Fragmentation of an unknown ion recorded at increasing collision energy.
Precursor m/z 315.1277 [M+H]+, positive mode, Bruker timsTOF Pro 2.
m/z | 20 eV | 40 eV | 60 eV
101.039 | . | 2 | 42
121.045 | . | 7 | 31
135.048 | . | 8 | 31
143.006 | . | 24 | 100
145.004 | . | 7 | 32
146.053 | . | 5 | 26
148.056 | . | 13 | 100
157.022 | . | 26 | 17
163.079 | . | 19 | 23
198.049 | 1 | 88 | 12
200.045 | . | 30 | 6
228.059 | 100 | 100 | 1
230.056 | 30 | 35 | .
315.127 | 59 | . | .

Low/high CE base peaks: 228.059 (C11H12ClFNO+) / 143.006 (C7H5ClF+).
What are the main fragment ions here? 228.059 C11H12ClFNO+; 198.049 C10H10ClFN+; 163.079 C10H10FN+; 157.022 C8H7ClF+; 148.056 C9H7FN+; 146.053 C10H7F+; 143.006 C7H5ClF+; 135.048 C8H6FN+. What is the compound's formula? C15H20ClFN2O2. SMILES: C1C(c2ccc(F)c(Cl)c2)OCCN1CCC(=O)NCC.
